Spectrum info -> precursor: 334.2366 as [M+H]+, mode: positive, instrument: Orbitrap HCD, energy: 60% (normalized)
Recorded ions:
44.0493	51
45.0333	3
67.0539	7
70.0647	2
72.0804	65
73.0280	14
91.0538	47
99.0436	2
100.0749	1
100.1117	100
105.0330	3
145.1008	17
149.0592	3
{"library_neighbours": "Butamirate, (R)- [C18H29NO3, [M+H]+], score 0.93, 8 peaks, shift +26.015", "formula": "C20H31NO3", "name": "carbetapentane", "smiles": "CCN(CC)CCOCCOC(=O)C1(c2ccccc2)CCCC1"}
